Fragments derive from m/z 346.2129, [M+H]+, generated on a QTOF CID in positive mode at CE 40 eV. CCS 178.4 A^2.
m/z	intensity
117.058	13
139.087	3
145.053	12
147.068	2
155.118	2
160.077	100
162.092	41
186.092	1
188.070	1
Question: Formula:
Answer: C19H27N3O3
Question: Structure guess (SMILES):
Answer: CCC(O)CN1CCN(C(=O)Cn2ccc3cc(OC)ccc32)CC1
